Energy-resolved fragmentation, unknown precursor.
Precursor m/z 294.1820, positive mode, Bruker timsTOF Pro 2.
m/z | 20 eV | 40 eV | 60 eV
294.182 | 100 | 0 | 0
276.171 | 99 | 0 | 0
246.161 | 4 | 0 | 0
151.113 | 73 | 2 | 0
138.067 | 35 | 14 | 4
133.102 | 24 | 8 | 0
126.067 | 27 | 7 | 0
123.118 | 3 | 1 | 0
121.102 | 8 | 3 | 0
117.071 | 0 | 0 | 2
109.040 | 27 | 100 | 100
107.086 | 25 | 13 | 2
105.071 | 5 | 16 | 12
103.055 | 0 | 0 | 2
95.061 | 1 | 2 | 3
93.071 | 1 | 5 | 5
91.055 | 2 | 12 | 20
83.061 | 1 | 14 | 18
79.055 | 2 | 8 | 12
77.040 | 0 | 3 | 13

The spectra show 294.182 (C15H24N3O3+) as the strongest signal at low energy, with 109.040 (C5H5N2O+) taking its place at high energy.
Q: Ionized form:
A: [M+H]+
Q: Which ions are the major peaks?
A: 276.171 C15H22N3O2+, 151.113 C10H15O+, 138.067 C6H8N3O+, 133.102 C10H13+, 126.067 C5H8N3O+, 109.040 C5H5N2O+, 107.086 C8H11+, 105.071 C8H9+
Q: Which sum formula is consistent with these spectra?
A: C15H23N3O3
Q: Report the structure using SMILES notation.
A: Cn1nccc1C(=O)NCC1CCC2(CCOCC2)C1O
